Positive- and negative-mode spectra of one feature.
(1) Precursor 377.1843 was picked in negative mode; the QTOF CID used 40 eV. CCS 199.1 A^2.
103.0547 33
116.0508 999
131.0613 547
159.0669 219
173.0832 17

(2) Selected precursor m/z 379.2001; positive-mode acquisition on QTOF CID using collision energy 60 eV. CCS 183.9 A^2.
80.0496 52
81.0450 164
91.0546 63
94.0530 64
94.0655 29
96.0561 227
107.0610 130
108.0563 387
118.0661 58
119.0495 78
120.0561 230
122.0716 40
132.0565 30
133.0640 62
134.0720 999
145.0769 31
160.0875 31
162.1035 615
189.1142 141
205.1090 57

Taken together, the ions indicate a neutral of 378.1916 from 377.1843 as [M-H]-, 378.1928 from 379.2001 as [M+H]+.
formula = C19H22N8O
fragments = from the [M+H]+ precursor, 162.1035 C9H12N3+, 134.0720 C7H8N3+, 120.0561 C6H6N3+, 108.0563 C5H6N3+, 96.0561 C4H6N3+
smiles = Cc1ccc(-c2nnn(CC(=O)NC3CCCN(c4cccnn4)C3)n2)cc1
